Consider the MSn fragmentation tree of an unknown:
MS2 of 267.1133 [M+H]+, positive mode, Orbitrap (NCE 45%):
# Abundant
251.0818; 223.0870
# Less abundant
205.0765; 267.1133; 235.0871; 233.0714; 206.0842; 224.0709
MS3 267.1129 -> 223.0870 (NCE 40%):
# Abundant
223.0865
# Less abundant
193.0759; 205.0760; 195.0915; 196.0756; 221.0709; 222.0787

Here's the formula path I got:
C16H15N2O2+ -(C2H4O)-> C14H11N2O+
Question: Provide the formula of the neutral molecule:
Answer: C16H14N2O2
Question: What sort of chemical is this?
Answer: Benzene and substituted derivatives
Question: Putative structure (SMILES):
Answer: COc1ccc(C=C(C#N)c2cccnc2)cc1OC
